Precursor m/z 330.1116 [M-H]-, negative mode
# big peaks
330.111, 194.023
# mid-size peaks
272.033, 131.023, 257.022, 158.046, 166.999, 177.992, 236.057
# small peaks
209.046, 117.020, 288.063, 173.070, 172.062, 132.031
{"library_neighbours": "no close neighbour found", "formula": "C16H18ClN5O", "fragments": "272.033 C12H7ClN5O-, 257.022 C12H6ClN4O-, 236.057 C12H6N5O-, 194.023 C7H5ClN5-, 177.992 C6HClN5-, 166.999 C5H2ClN5-, 158.046 C7H4N5-, 131.023 C5HN5-", "rdbe": "10", "smiles": "c1(CNc2nc(Cl)nc3c2ncn3C(C)C)ccc(OC)cc1", "instrument": "Orbitrap ID-X", "collision_energy": "merged NCE 20/45/60"}
